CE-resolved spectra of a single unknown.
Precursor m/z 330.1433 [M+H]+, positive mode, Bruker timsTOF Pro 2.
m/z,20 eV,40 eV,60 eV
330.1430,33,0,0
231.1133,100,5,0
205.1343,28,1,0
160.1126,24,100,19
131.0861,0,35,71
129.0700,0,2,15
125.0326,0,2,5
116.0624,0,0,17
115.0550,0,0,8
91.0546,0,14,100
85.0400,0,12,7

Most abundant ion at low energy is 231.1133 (C13H15N2O2+); at high energy it is 91.0546 (C7H7+).
FORMULA	C15H18F3N3O2
SMILES	O=C(CN1CCC(c2ccccc2)C1)NC(=O)NCC(F)(F)F
